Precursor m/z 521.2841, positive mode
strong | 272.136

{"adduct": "[2M+Na]+", "formula": "C13H19N3O2", "precursor_ion": "C26H38N6NaO4+", "instrument": "Bruker timsTOF Pro 2", "collision_energy": "40 eV", "ccs": "222.5"}
